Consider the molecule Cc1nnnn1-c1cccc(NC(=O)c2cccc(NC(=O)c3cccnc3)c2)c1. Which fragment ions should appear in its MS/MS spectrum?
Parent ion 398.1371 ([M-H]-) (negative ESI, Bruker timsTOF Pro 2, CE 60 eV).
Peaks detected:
78.035 = 106, 90.035 = 38, 118.028 = 21, 121.040 = 65, 158.036 = 999, 172.052 = 755, 196.062 = 25, 197.065 = 23, 277.072 = 44
